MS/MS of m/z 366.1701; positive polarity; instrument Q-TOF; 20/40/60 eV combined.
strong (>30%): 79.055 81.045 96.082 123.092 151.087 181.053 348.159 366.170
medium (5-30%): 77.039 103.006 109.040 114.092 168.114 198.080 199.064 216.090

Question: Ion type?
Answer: [M+H]+
Question: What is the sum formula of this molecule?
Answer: C17H24ClN5O2
Question: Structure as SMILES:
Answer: CC(C)n1ccc(CC(=O)NC2CC(Cn3cc(Cl)cn3)CC2O)n1
